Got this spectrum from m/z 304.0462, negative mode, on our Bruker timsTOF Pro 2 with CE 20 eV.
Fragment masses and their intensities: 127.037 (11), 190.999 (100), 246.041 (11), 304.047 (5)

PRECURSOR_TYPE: [M-H]-. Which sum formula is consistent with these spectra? C12H13F2NO4S. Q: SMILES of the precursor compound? C=CCN(CC(=O)O)S(=O)(=O)c1cccc(C(F)F)c1.
